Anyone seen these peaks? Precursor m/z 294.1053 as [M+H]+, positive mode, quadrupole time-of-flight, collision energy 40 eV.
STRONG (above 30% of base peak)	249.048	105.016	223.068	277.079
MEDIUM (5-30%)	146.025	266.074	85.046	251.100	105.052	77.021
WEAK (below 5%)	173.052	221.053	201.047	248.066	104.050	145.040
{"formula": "C14H13F2N3O2", "smiles": "NC(=O)c1ccc(-c2noc(C3(C(F)F)CCC3)n2)cc1"}
